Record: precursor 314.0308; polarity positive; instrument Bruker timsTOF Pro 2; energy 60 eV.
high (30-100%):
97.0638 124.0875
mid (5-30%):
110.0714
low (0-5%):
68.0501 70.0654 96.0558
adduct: [M+H]+
formula: C12H13BrFN3O
precursor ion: C12H14BrFN3O+
smiles: CCn1c(C)nnc1COc1cc(F)cc(Br)c1
name: 3-[(3-bromo-5-fluorophenoxy)methyl]-4-ethyl-5-methyl-4H-1,2,4-triazole
